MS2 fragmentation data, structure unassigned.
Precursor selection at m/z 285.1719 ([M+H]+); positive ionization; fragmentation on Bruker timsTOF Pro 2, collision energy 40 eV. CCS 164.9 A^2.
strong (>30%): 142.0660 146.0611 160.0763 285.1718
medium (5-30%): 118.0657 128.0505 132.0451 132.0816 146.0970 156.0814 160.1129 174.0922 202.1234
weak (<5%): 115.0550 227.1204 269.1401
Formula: C16H20N4O
Smiles: Cn1nncc1C(=O)N1CCCC(C)(C)c2ccccc21
